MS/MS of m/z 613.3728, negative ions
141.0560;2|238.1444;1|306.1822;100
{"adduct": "[2M-H]-", "formula": "C16H25N3O3", "rdbe": "6", "smiles": "CC1CCN(C(=O)CC(C)(C)CC(=O)O)CC1n1ccnc1", "instrument": "Bruker timsTOF Pro 2", "collision_energy": "40 eV", "ccs": "253.4"}
